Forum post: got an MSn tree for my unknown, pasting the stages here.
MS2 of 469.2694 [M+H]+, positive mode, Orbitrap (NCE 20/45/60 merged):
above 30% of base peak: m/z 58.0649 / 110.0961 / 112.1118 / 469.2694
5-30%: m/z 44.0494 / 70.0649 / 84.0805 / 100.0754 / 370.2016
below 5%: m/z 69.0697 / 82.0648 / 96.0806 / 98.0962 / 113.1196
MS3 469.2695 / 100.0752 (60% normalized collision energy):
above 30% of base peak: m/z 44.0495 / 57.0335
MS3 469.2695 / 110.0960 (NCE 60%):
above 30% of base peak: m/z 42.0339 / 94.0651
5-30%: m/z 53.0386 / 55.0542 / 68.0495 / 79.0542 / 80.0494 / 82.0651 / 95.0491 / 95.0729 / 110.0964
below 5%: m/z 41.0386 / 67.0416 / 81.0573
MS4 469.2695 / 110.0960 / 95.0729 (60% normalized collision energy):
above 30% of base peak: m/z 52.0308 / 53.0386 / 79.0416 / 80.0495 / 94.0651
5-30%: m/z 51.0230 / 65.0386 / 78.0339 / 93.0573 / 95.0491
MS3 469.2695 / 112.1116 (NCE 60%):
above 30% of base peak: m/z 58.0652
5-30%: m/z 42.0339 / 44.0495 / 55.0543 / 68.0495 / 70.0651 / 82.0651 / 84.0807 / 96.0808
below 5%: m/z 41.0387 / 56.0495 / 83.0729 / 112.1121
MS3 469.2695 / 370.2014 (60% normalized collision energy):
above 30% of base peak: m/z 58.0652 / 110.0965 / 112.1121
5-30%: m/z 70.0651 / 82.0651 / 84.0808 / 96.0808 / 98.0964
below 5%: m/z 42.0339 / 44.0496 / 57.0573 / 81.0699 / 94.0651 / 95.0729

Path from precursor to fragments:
C27H37N2O5+, minus C22H27NO4 gives C5H10NO+
C27H37N2O5+, minus C20H25NO5 gives C7H12N+, minus CH3 gives C6H9N+
C27H37N2O5+, minus C20H23NO5 gives C7H14N+
C27H37N2O5+, minus C5H9NO gives C22H28NO4+
Q: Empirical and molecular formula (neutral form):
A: C27H36N2O5
Q: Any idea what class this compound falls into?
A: Organoheterocyclic compounds > Benzoxazepines
Q: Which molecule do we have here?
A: I-CBP112
Q: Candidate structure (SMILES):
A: CCC(=O)N1CCOc2c(cc(-c3ccc(OC)c(OC)c3)cc2OCC2CCCN(C)C2)C1
